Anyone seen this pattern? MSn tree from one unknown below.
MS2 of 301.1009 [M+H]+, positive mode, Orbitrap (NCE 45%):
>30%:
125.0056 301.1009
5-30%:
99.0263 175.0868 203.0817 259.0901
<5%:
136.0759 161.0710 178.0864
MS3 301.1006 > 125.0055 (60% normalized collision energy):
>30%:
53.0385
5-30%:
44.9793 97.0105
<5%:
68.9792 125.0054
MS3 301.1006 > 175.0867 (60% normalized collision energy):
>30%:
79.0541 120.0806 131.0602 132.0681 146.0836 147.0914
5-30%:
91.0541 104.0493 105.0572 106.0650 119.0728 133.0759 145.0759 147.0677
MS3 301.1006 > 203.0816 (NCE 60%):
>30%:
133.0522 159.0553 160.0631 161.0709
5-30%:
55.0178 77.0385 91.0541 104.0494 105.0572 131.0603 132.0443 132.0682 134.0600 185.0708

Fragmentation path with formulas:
C16H17N2O2S+ -(C10H12N2O)-> C6H5OS+
C16H17N2O2S+ -(C6H6OS)-> C10H11N2O+
C16H17N2O2S+ -(C5H6S)-> C11H11N2O2+
Q: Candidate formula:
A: C16H16N2O2S
Q: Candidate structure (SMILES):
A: Cc1ccsc1C(=O)Nc1ccc2c(c1)CCC(=O)N2C
